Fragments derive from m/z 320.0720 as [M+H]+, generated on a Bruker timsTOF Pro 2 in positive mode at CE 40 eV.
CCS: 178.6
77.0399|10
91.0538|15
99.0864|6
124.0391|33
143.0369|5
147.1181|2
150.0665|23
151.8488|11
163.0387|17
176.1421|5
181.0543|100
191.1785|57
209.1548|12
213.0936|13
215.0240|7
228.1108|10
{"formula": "C13H18ClNO4S", "precursor_ion": "C13H19ClNO4S+", "diagnostic_ions": "91.0538 = benzyl/tropylium; 77.0399 = phenyl", "groups": "carboxylic acid, sulfonamide, benzene ring, aryl chloride", "smiles": "CC(C)c1ccc(Cl)c(S(=O)(=O)N(C)C(C)C(=O)O)c1"}
